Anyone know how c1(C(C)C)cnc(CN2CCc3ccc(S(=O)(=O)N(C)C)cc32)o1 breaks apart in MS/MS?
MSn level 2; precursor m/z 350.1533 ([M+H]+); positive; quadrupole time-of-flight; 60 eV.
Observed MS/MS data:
77.0392	5	C6H5+
80.0504	7	C5H6N+
81.0579	7	C5H7N+
82.0656	5	C5H8N+
94.0655	6	C6H8N+
110.0608	12	C6H8NO+
117.0580	10	C8H7N+
118.0654	11	C8H8N+
125.0838	6	C7H11NO+
130.0657	28	C9H8N+
131.0735	100	C9H9N+
148.0768	5	C9H10NO+
157.0769	8
169.0781	6	C8H13N2S+
197.1080	6	C13H13N2+
239.0860	9	C11H15N2O2S+
Ion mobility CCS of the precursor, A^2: 180.9
